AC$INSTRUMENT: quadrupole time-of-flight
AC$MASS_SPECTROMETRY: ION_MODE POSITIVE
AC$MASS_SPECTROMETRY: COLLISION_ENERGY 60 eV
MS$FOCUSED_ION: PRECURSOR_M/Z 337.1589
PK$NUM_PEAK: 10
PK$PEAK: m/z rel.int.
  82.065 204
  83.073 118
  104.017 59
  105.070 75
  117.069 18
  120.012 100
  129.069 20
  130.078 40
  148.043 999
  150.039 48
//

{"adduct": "[M+H]+", "formula": "C17H24N2O3S", "smiles": "Cc1cccc(C2CCCN2C(=O)CN2CCS(=O)(=O)CC2)c1", "name": "4-{2-[2-(3-methylphenyl)pyrrolidin-1-yl]-2-oxoethyl}-1lambda6-thiomorpholine-1,1-dione"}
